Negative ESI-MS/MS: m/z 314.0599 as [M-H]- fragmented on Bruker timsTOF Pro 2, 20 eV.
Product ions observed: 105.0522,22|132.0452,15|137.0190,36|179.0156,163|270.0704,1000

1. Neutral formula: C15H13N3O3S
2. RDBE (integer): 11
3. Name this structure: (2S)-2-(2-{imidazo[2,1-b][1,3]thiazol-6-yl}acetamido)-2-phenylacetic acid
4. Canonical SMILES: O=C(Cc1cn2ccsc2n1)NC(C(=O)O)c1ccccc1
